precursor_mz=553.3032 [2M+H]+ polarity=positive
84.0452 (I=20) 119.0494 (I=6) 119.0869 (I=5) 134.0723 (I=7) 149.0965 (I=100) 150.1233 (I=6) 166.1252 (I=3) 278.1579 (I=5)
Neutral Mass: 276.1474
Formula: C15H20N2O3
Fragments: 149.0965 C10H13O+; 119.0494 C8H7O+; 84.0452 C4H6NO+
Smiles: COc1cc(CCNC(=O)C2CCC(=O)N2)ccc1C
Name: (2R)-N-[2-(3-methoxy-4-methylphenyl)ethyl]-5-oxopyrrolidine-2-carboxamide
Instrument: Bruker timsTOF Pro 2
Collision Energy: 60 eV
Ccs: 224.1
